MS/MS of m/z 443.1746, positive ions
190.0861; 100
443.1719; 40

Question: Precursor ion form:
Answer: [M+H]+
Question: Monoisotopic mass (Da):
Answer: 442.1675
Question: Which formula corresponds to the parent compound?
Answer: C22H26N4O4S
Question: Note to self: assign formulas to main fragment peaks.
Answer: 190.0861 C11H12NO2+
Question: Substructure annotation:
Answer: amide, aniline nitrogen, sulfonamide, benzene ring, morpholine
Question: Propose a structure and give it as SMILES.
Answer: O=C(NCCN1c2ccccc2N(C2CC2)S1(=O)=O)c1ccc(N2CCOCC2)cc1
Question: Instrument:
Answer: Orbitrap ID-X
Question: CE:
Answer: NCE 20
